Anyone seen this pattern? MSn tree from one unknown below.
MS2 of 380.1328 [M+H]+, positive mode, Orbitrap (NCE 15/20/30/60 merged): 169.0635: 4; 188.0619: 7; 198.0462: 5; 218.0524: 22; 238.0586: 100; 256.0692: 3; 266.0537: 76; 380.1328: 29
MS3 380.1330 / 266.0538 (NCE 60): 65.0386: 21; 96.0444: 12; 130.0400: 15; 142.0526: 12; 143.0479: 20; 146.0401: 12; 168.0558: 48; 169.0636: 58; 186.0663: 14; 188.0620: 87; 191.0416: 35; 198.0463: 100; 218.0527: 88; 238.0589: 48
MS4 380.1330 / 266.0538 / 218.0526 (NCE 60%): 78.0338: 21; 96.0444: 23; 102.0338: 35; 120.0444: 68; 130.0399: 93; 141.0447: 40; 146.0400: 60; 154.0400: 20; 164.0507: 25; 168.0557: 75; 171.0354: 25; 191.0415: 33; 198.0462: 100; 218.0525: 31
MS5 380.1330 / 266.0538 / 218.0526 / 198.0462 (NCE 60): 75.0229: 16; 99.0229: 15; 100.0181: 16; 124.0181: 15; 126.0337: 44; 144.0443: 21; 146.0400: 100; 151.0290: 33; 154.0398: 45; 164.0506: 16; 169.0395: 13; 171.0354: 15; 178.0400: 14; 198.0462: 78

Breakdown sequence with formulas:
C17H17F3N5O2+, minus C5H10N2O gives C12H7F3N3O+, minus CHFO gives C11H6F2N3+, minus FH gives C11H5FN3+
1. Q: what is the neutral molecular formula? C17H16F3N5O2
2. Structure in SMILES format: O=C(NCC1CNC(=O)C1)c1cccc(Nc2nccc(C(F)(F)F)n2)c1
